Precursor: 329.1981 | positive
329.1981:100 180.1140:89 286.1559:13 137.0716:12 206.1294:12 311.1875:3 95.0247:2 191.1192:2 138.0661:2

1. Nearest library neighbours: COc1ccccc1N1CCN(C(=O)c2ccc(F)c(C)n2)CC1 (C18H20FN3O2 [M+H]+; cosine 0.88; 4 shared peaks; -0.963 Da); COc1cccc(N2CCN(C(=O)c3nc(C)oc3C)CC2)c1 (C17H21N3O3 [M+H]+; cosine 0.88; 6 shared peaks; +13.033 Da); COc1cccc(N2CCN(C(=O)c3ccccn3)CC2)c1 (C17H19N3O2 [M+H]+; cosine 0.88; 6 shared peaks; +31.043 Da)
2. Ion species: [M+H]+
3. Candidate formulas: C11H24N10S (+0.6 ppm), C18H24N4O2 (+2.7 ppm), C13H24F4N4O (+6.7 ppm), C23H24N2 (-9.5 ppm); 29 CHNOPSFCl formulas within 10 ppm
4. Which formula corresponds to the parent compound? C18H24N4O2
5. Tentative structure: c1nc(C(=O)N2CCN(c3ccccc3OC)CC2)cn1C(C)C
6. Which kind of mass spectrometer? Bruker timsTOF Pro 2
7. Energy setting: 20 eV
8. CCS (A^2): 185.8
